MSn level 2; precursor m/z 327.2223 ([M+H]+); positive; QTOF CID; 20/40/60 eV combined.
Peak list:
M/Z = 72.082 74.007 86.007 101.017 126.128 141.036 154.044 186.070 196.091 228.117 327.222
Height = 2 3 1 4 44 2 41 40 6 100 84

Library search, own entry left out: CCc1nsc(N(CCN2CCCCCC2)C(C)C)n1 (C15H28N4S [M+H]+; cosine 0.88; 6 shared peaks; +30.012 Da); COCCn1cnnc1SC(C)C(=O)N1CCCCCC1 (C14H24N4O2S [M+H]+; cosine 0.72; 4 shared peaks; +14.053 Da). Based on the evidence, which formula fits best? C16H30N4OS. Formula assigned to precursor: C16H31N4OS+. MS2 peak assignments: 228.117 C10H18N3OS+; 196.091 C9H14N3S+; 186.070 C7H12N3OS+; 154.044 C6H8N3S+; 126.128 C8H16N+. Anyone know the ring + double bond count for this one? 4. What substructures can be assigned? methoxy, tertiary amine. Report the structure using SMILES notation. COCCc1nsc(N(CCN2CCCCCC2)C(C)C)n1.
